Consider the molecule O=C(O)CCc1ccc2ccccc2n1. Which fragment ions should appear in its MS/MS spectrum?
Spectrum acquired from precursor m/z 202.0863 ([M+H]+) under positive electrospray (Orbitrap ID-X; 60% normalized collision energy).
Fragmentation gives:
Peak m/z      norm. int.    assignment
95.0490       2
115.0542      10
116.0495      2
128.0494      95            C9H6N+
130.0651      3             C9H8N+
140.0496      3             C10H6N+
142.0652      8             C10H8N+
143.0730      15            C10H9N+
146.0600      56
154.0652      3             C11H8N+
155.0732      2             C11H9N+
156.0807      100           C11H10N+
160.0758      6
